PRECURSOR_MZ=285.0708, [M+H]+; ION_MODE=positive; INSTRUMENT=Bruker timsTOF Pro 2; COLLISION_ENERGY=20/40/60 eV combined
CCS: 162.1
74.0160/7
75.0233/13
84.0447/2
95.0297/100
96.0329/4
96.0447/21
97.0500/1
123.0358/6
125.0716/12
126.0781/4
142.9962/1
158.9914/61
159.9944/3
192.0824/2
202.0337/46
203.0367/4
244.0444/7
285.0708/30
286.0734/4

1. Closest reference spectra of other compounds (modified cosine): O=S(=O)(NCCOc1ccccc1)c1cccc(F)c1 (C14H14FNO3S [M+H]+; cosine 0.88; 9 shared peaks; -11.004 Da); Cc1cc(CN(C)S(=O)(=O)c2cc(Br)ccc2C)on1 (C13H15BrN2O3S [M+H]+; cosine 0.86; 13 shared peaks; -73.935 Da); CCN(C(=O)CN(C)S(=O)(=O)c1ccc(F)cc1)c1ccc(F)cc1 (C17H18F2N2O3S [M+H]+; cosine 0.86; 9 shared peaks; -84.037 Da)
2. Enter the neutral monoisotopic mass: 284.0631
3. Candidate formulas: C12H13FN2O3S (+1.5 ppm), C5H13F4N4O3P (-9.2 ppm), C10H17ClO7 (-9.7 ppm); 47 CHNOPSFCl formulas within 10 ppm
4. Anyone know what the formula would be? C12H13FN2O3S
5. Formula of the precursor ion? C12H14FN2O3S+
6. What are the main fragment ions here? 202.0337 C8H9FNO2S+, 158.9914 C6H4FO2S+, 96.0447 C5H6NO+, 95.0297 C6H4F+, 75.0233 C6H3+
7. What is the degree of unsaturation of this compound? 7
8. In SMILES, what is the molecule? S(=O)(=O)(c1ccc(F)cc1)N(C)Cc1cc(C)no1
